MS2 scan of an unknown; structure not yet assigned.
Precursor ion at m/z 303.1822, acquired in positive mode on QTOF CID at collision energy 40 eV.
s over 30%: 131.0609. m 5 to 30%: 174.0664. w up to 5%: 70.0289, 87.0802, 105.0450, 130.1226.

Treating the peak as [M+H]+ leaves a neutral of 303.1822 - 1.0073 = 302.1749 Da.
Mass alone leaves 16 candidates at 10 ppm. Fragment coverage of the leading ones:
C16H22N4O2 +2.1 ppm, 100%
C14H27N2O3P -3.3 ppm, 16%
C15H27ClN2O2 -3.9 ppm, 16%
C11H23ClN8 +5.0 ppm, 16%
Assigned: C16H22N4O2; ppm error +2.1; rings + double bonds 8.
So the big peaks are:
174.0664 C9H8N3O+, loss of C7H15NO
131.0609 C8H7N2+, loss of C8H16N2O2
Verdict: CCC1(C)CN(C(=O)NCc2cn3ccccc3n2)CCO1 (formula C16H22N4O2).
